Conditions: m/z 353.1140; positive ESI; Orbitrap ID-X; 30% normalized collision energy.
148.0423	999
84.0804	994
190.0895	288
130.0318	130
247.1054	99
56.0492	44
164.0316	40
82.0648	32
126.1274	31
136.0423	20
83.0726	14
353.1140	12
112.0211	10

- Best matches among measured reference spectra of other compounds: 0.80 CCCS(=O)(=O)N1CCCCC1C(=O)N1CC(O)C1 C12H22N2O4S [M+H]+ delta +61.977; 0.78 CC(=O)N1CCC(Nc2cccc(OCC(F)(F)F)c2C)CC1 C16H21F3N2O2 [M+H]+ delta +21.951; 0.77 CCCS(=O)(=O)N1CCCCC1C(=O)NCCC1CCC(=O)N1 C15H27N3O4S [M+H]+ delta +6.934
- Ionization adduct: [M+H]+
- Formula: C14H19F3N2O3S
- Deduced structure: CC(C)S(=O)(=O)N1CCC(COc2cccc(C(F)(F)F)n2)C1
